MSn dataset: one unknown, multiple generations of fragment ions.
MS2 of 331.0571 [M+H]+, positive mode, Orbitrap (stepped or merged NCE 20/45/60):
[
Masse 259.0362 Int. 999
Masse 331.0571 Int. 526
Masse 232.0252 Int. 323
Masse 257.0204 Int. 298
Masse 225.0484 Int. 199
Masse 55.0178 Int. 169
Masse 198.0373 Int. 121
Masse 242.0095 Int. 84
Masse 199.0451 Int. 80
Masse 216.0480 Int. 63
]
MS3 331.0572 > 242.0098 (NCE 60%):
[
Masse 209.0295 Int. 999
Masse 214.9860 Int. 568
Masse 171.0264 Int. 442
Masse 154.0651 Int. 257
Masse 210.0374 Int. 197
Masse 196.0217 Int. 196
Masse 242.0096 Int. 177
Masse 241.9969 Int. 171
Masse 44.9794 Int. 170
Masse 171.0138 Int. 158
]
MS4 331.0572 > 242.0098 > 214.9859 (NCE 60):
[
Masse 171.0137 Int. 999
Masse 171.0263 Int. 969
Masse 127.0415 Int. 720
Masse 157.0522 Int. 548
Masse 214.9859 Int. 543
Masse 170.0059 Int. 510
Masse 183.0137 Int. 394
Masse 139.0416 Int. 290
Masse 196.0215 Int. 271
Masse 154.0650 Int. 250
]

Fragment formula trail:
C16H15N2O2S2+ -(C3H7NO2)-> C13H8NS2+ -(C2H3)-> C11H5NS2+
FORMULA: C16H14N2O2S2
SMILES: Cc1ccc(-c2csc3ncnc(SCCC(=O)O)c23)cc1
NAME: TTP 22
